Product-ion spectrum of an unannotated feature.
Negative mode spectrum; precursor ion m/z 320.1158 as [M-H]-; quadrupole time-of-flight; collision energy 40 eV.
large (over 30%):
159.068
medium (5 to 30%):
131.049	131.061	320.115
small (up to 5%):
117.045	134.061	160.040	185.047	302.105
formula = C17H15N5O2
smiles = O=C(Nc1ccc(-c2nnc[nH]2)cc1)c1cc2c([nH]c1=O)CCC2
